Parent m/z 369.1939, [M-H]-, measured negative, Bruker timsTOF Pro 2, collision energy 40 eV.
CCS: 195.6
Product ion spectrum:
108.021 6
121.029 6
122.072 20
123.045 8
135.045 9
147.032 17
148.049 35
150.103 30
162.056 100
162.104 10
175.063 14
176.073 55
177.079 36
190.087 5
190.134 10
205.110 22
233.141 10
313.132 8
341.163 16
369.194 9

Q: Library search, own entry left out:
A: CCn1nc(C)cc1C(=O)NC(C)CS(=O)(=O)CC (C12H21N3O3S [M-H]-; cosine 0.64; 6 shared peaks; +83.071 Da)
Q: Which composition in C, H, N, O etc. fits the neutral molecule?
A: C20H26N4O3
Q: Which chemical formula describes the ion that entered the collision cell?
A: C20H25N4O3-
Q: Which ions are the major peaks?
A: 205.110 C10H13N4O-, 177.079 C8H9N4O-, 176.073 C10H10NO2-, 162.056 C9H8NO2-, 150.103 C8H12N3-
Q: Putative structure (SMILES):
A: COc1cc(CN(C(=O)Nc2cc(C3CCC3)nn2C)C2CC2)ccc1O
